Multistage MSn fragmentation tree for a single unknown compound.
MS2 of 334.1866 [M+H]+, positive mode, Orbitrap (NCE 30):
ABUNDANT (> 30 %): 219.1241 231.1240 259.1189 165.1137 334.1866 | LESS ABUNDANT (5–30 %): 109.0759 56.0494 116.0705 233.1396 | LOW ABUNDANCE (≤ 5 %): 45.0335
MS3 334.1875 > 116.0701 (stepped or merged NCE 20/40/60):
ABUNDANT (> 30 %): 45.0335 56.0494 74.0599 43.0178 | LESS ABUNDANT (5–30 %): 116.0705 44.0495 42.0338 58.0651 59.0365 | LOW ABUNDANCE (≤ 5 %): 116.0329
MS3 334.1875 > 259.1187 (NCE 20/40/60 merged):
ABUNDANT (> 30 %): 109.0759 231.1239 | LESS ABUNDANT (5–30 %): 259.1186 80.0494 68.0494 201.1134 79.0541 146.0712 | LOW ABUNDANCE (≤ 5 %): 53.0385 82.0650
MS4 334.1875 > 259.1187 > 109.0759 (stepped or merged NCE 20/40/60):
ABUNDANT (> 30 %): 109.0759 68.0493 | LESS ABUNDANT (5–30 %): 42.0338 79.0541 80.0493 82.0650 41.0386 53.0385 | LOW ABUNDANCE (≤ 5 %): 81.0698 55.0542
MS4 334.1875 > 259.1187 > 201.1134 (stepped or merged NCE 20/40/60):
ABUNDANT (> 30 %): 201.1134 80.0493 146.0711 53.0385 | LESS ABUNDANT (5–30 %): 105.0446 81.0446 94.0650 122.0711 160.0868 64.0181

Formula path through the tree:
C16H24N5O3+ -(C11H14N4O)-> C5H10NO2+
C16H24N5O3+ -(C3H9NO)-> C13H15N4O2+ -(C7H6N2O2)-> C6H9N2+
C16H24N5O3+ -(C3H9NO)-> C13H15N4O2+ -(C2H2O2)-> C11H13N4+
formula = C16H23N5O3
smiles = CCc1cc(=O)n(CC(=O)NCCOC)c(-n2nc(C)cc2C)n1
